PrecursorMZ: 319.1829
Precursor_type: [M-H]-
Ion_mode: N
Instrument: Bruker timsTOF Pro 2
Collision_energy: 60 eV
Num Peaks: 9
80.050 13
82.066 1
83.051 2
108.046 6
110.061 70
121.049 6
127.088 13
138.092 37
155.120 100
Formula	C18H25FN2O2
Fragments	155.120 C8H15N2O-, 138.092 C8H12NO-, 110.061 C6H8NO-
Smiles	c1(F)ccc(C(C)CC(=O)NC2(C(=O)NCC)CCCC2)cc1
